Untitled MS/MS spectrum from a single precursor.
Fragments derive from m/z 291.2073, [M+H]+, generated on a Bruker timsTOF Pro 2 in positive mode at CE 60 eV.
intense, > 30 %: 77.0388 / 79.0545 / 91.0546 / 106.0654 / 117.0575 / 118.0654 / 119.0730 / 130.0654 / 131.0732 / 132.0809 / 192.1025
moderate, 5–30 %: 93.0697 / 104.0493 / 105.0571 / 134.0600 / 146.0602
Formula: C17H26N2O2
Groups: amide; alcohol; aniline nitrogen; benzene ring; piperidine
Smiles: Cc1cc(C(=O)N2CCCCC2C)ccc1NCCCO
